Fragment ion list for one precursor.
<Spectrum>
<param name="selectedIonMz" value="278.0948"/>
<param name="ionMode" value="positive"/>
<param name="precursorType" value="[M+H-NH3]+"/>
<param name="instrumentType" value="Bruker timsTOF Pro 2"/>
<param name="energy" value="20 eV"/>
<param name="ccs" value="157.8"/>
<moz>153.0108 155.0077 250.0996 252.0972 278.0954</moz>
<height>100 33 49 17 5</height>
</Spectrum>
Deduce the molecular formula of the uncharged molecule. C15H19ClN2O2. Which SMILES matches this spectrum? Cc1cccc(C(=O)N(C)C2(C(N)=O)CCCC2)c1Cl.
